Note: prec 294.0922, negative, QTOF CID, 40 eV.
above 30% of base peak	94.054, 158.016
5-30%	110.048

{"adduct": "[M-H]-", "candidate_formulas": "C7H16F3N3O6 (+1.2 ppm), C13H17N3O3S (+1.4 ppm), C11H19F2N3S2 (+2.1 ppm), C14H10FN7 (+4.4 ppm), C12H22ClNO3S (-4.8 ppm); 35 CHNOPSFCl formulas within 10 ppm", "formula": "C13H17N3O3S", "fragments": "94.054 C5H6N2-", "smiles": "COc1ccc(N(C)S(=O)(=O)c2c(C)n[nH]c2C)cc1"}
